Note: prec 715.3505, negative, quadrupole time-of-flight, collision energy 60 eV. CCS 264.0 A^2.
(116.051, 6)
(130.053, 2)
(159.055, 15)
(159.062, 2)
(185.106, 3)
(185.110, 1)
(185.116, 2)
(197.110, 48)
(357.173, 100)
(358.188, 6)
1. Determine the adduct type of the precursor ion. [2M-H]-
2. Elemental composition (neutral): C22H22N4O
3. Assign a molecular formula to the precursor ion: C44H43N8O2-
4. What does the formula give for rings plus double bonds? 14
5. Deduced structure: n1c(CC2CCN(C(=O)c3ccc(C#N)cc3C)CC2)[nH]c2ccccc12
